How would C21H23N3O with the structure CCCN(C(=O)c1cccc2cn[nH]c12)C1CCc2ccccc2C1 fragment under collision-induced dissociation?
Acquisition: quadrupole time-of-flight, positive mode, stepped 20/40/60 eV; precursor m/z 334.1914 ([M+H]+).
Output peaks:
high (>30%): 145.041 [C8H5N2O+],204.114 [C11H14N3O+]
mid (5-30%): 117.045 [C7H5N2+],131.087 [C10H11+],90.034,91.055 [C7H7+]
low (<5%): 334.191 [C21H24N3O+],186.103 [C11H12N3+]
Collision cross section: 180.6
